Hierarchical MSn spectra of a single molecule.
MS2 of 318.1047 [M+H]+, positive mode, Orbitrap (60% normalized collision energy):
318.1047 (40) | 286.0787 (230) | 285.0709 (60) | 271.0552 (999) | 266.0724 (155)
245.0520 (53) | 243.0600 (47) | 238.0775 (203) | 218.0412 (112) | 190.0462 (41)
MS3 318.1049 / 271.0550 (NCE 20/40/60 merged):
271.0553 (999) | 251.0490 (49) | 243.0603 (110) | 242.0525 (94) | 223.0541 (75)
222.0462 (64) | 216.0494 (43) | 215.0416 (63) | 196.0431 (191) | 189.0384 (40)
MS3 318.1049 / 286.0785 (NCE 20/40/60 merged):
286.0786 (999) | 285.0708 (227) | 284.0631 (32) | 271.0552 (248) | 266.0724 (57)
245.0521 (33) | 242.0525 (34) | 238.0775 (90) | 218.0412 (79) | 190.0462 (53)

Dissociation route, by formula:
C16H14F2N3O2+, minus C2H7O gives C14H7F2N3O+
C16H14F2N3O2+, minus CH4O gives C15H10F2N3O+
Formula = C16H13F2N3O2
Smiles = COC(=O)c1cc2c(ncn2C)c(F)c1Nc1ccccc1F
